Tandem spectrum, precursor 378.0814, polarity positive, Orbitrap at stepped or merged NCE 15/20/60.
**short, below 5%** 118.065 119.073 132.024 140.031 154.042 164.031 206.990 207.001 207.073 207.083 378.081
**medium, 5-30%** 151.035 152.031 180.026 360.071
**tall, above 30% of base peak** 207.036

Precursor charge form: [M+H]+
Neutral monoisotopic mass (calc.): 377.0743
Give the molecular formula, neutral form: C18H14ClF2N3O2
PRECURSOR_FORMULA: C18H15ClF2N3O2+
Give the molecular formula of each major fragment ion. 360.071 C18H13ClF2N3O+; 207.036 C10H5F2N2O+; 154.042 C8H9ClN+
Note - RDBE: 12
Structure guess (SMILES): O=C(NCC(O)c1cccc(Cl)c1)c1cn[nH]c1-c1c(F)cccc1F
